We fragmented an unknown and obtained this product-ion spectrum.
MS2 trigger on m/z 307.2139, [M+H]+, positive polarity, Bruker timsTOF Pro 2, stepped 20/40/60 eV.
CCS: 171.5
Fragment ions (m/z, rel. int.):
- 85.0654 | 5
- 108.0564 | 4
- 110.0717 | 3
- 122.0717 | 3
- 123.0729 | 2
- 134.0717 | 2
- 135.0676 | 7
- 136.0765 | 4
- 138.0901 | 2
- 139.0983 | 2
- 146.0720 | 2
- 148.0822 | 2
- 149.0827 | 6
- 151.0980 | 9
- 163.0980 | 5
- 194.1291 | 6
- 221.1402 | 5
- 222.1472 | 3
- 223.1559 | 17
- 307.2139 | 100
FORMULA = C16H26N4O2
SMILES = CN(CC1CCCO1)c1nccnc1N(C)CC1CCCO1
